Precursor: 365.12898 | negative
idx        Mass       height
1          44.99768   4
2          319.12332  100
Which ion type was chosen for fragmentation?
[M+HCOO]-
Which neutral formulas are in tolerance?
C15H20N4O2S (+0.3 ppm), C12H18F2N4O4 (+3.6 ppm), C8H23ClFN6O2P (+4.7 ppm); 24 CHNOPSFCl formulas within 5 ppm
Write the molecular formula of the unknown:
C15H20N4O2S
Exercise: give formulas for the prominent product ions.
319.12332 C15H19N4O2S-
Suggested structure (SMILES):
Cc1nn(C)cc1S(=O)(=O)NCC1Cc2ccccc2CN1
Instrument:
Orbitrap ID-X
Collision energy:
20% (normalized)
